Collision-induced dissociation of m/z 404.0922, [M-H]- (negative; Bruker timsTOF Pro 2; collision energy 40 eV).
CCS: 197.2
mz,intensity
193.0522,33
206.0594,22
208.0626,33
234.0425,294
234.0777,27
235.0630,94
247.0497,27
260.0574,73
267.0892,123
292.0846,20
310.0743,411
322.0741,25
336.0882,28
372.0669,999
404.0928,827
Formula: C21H16ClN5O2
Smiles: COCCn1c(NC(=O)c2ccccc2Cl)c(C#N)c2nc3ccccc3nc21
